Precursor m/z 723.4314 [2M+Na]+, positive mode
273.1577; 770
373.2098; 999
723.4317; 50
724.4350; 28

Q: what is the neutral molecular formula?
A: C19H30N2O4
Q: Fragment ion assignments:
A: 373.2098 C19H30N2NaO4+; 273.1577 C14H22N2NaO2+
Q: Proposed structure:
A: Cc1ccc(C(=O)NCC2(NC(=O)OC(C)(C)C)CCCCCC2)o1
Q: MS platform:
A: Bruker timsTOF Pro 2
Q: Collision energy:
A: 20/40/60 eV combined
Q: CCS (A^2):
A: 281.1
